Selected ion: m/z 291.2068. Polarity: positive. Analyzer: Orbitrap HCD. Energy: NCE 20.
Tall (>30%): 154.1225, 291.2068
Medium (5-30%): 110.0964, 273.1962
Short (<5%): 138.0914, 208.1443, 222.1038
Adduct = [M+H]+
Precursor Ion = C17H27N2O2+
Neutral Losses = H2O (water) to 273.1962
Formula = C17H26N2O2
Rdbe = 6
Smiles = CCc1ccc(O)c(NC(=O)CC(C)C2CCCNC2)c1
